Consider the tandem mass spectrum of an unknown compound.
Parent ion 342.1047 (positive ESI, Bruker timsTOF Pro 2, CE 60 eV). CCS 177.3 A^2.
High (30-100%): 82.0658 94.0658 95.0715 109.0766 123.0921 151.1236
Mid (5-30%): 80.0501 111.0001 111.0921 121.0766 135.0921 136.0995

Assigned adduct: [M+H]+. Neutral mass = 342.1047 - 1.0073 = 341.0974 Da.
80 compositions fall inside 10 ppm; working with C15H20ClN3O2S (+2.8 ppm; RDBE 7).
Reading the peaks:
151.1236 C9H15N2+, loss of C6H6ClNO2S
136.0995 C8H12N2+, loss of C7H9ClNO2S
135.0921 C8H11N2+, loss of C7H10ClNO2S
123.0921 C7H11N2+, loss of C8H10ClNO2S
121.0766 C7H9N2+, loss of C8H12ClNO2S
111.0921 C6H11N2+, loss of C9H10ClNO2S
109.0766 C6H9N2+, loss of C9H12ClNO2S
94.0658 C6H8N+, loss of C9H13ClN2O2S
80.0501 C5H6N+, loss of C10H15ClN2O2S
Cleavage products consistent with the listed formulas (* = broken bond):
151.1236 *C(C)Cc1c(C)nn(C)c1C
123.0921 *Cc1c(C)nn(C)c1C
121.0766 *Cc1c(C)nn(C)c1C
111.0921 *c1c(C)nn(C)c1C
Output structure c1cc(S(=O)(=O)NC(C)Cc2c(C)nn(C)c2C)ccc1Cl, formula C15H20ClN3O2S.
